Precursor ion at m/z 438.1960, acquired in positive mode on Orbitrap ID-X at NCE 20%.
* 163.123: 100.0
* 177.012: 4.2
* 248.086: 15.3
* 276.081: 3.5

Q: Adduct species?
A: [M+H]+
Q: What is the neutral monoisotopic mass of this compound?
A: 437.1885
Q: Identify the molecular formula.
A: C23H27N5O2S
Q: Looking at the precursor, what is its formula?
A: C23H28N5O2S+
Q: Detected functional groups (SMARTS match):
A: amide, aniline nitrogen, benzene ring, pyridine, pyrrolidine
Q: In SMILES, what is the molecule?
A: CCCC(NC(=O)c1cnc2snc(C)c2c1)C(=O)Nc1cccc(N2CCCC2)c1
